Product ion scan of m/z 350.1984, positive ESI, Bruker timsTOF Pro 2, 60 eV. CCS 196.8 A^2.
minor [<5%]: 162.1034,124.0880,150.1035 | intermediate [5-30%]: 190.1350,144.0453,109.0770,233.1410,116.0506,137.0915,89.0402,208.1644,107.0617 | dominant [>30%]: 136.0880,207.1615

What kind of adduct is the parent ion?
[M+H]+
Identify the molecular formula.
C20H23N5O
Major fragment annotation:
207.1615 C11H19N4+, 190.1350 C11H16N3+, 136.0880 C7H10N3+
Structure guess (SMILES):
Cc1cc(N2CCC(NC(=O)c3cc4ccccc4[nH]3)CC2)nc(C)n1
